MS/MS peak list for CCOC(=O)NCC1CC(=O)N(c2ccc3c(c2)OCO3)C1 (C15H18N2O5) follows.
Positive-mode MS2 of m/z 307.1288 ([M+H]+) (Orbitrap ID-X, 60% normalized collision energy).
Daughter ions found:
(55.0178 : 0.44)
(55.0542 : 0.34)
(81.0333 : 0.11)
(96.0442 : 0.25)
(98.0599 : 0.41)
(118.0651 : 0.14)
(119.0729 : 0.12)
(122.0599 : 0.16)
(124.0391 : 0.23)
(130.0650 : 0.13)
(132.0807 : 0.33)
(136.0392 : 0.19)
(137.0470 : 1.00)
(150.0548 : 0.43)
(160.0756 : 0.23)
(174.0549 : 0.12)
(188.0706 : 0.19)
(203.0813 : 0.29)
(231.0764 : 0.43)
(261.0868 : 0.14)
